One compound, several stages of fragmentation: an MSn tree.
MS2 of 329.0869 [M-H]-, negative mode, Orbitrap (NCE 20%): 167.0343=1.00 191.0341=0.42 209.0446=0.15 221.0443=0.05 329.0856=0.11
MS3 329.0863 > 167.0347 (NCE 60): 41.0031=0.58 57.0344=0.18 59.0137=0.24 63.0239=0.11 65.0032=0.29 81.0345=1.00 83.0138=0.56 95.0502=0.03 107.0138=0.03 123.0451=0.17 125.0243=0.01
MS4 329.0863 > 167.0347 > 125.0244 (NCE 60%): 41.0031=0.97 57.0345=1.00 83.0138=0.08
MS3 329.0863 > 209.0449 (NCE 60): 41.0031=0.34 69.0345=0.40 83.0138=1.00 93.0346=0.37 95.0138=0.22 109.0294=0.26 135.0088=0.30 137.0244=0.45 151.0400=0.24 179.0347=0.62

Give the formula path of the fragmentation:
C14H17O9- -(C6H10O5)-> C8H7O4- -(C2H2O)-> C6H5O3-
C14H17O9- -(C4H8O4)-> C10H9O5-
{"formula": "C14H18O9", "smiles": "CC(=O)c1c(O)cc(OC2OC(CO)C(O)C(O)C2O)cc1O", "name": "Phloracetophenone 4'-O-glucoside", "reported_from": "Rhododendron ferrugineum, Bursera simaruba"}
